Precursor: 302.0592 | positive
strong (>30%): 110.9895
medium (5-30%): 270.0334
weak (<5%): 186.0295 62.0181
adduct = [M+H]+
neutral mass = 301.0521
formula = C14H11N3O3S
groups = ketone; methoxy; carbamate; benzene ring; thiophene; imidazole
name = nocodazole
smiles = COC(=O)Nc1nc2ccc(C(=O)c3cccs3)cc2[nH]1
instrument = Orbitrap ID-X
collision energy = NCE 60%
